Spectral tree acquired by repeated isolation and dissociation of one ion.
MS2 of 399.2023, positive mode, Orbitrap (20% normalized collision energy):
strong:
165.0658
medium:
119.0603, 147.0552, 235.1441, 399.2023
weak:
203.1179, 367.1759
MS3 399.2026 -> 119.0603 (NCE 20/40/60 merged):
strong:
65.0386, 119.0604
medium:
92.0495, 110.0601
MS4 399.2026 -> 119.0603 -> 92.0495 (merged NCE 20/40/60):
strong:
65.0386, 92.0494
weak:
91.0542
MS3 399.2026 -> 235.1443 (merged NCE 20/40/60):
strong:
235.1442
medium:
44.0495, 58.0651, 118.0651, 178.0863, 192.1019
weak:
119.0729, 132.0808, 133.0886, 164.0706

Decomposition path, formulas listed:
C21H27N4O4+ -(C14H20N2O4)-> C7H7N2+ -(CHN)-> C6H6N+
C21H27N4O4+ -(C8H8N2O2)-> C13H19N2O2+
ADDUCT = [M+H]+
FORMULA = C21H26N4O4
SMILES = COC(=O)c1ccc(N2CCN(C(=O)c3cn[nH]c3C3CCCO3)C(C)C2)cc1
